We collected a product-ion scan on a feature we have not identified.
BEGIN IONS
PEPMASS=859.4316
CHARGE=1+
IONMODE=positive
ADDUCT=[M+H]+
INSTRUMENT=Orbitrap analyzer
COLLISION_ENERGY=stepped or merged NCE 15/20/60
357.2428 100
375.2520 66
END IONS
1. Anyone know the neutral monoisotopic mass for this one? 858.4249
2. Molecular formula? C42H66O18
3. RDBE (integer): 10
4. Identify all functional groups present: lactone; alcohol; methoxy; glycoside; steroid-type tetracycle
5. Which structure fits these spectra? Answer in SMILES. COC1CC(OC2CCC3(C)C(CCC4C3CCC3(C)C(C5=CC(=O)OC5)C(O)CC43O)C2)OC(C)C1OC1OC(COC2OC(CO)C(O)C(O)C2O)C(O)C(O)C1O
